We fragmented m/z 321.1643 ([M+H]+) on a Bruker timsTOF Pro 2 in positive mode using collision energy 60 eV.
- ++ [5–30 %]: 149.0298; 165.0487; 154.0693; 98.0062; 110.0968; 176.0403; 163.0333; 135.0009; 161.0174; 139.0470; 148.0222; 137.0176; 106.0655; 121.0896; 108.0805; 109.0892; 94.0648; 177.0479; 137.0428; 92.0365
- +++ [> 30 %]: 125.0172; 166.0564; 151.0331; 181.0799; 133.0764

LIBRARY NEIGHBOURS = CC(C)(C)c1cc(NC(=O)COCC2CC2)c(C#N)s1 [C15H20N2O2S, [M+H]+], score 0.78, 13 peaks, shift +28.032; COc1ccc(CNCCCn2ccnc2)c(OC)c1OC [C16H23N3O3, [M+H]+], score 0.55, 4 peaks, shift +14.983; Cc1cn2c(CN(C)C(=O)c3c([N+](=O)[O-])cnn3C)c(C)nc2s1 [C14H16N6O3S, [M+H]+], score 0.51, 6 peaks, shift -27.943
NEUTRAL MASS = 320.1558
CANDIDATE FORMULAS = C14H25FN2O3S (+0.1 ppm), C16H29ClO2S (-2.0 ppm), C17H24N2O2S (+3.7 ppm); 34 CHNOPSFCl formulas within 10 ppm
FORMULA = C17H24N2O2S
GROUPS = amide, nitrile, thiophene
SMILES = CC(C)(C)c1cc(NC(=O)COC2CCCCC2)c(C#N)s1
